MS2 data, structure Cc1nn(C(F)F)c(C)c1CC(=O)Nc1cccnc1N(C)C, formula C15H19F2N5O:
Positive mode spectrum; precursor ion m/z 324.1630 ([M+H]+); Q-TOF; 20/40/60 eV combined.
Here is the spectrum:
95.0610;7
98.0405;8
109.0764;91 = C6H9N2+
123.0815;24
134.0717;6 = C7H8N3+
136.0874;42 = C7H10N3+
137.0829;6
138.1029;54 = C7H12N3+
141.0826;20 = C7H10FN2+
159.0734;100 = C7H9F2N2+
167.0620;12 = C8H8FN2O+
284.1512;11 = C15H18N5O+
304.1575;11 = C15H19FN5O+
324.1636;62 = C15H20F2N5O+
